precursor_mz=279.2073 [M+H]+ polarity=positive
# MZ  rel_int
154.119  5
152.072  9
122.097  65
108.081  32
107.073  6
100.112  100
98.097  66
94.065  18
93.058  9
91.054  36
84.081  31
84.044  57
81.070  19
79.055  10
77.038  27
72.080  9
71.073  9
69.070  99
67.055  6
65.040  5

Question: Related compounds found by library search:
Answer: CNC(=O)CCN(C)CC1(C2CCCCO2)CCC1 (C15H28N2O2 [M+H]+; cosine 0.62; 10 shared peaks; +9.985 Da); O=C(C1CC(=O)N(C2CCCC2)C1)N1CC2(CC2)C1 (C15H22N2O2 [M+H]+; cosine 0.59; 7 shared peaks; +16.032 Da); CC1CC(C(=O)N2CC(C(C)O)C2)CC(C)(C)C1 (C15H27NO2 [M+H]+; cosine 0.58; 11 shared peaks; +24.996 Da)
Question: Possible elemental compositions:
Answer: C9H26N8S (-0.3 ppm), C16H26N2O2 (+2.1 ppm), C14H31O3P (-3.8 ppm), C11H27ClN6 (+5.2 ppm); 8 CHNOPSFCl formulas within 10 ppm
Question: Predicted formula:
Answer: C16H26N2O2
Question: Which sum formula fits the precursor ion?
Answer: C16H27N2O2+
Question: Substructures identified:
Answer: amide, lactam
Question: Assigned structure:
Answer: C=C(C)CN(CC)C(=O)C1CC(=O)N(C2CCCC2)C1
Question: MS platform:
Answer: Bruker timsTOF Pro 2
Question: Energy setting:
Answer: 60 eV
Question: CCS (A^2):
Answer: 169.4
